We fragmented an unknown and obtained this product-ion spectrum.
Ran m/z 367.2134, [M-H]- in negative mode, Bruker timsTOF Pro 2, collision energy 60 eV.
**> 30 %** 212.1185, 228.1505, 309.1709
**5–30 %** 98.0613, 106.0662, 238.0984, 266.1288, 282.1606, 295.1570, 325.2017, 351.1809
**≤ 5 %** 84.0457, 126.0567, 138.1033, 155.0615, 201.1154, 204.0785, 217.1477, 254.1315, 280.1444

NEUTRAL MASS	368.2212
FRAGMENTS	309.1709 C18H21N4O-, 228.1505 C14H18N3-, 212.1185 C13H14N3-
FORMULA	C21H28N4O2
RDBE	10
SMILES	c1cc(C)cc(-n2nc(C(C)(C)C)cc2NC(=O)C2CCN(C(C)=O)C2)c1
NAME	1-acetyl-N-[3-tert-butyl-1-(3-methylphenyl)-1H-pyrazol-5-yl]pyrrolidine-3-carboxamide
